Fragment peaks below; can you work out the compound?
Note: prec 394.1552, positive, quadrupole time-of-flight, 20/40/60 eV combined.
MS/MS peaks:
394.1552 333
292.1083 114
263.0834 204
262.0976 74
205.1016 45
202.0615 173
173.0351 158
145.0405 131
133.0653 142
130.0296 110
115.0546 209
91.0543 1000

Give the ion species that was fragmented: [M+H]+. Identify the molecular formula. C25H19N3O2. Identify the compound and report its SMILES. C(C#Cc1ccccc1)NC(=O)c1nn(Cc2ccccc2)c(=O)c2ccccc12.
